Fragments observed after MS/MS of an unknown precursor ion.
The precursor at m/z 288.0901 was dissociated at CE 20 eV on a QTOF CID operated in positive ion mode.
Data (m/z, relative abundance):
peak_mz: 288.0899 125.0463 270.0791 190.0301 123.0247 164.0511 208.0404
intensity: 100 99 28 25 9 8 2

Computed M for [M+H]+: 288.0901 - 1.0073 = 287.0828
Of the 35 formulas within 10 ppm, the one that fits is C13H10FN5O2 (+3.4 ppm, RDBE 11).
Can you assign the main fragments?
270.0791 C13H9FN5O+, loss of water (H2O)
190.0301 C10H5FNO2+, loss of C3H6N4
164.0511 C9H7FNO+, loss of C4H4N4O
125.0463 C4H5N4O+, loss of C9H6FNO
Structural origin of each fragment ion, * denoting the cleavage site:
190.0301 *C(=O)c1cc(-c2ccccc2F)on1
164.0511 *c1cc(-c2ccccc2F)on1
125.0463 *C(=O)Nc1n[nH]c(C)n1
These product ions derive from Cc1nc(NC(=O)c2cc(-c3ccccc3F)on2)n[nH]1, molecular formula C13H10FN5O2.
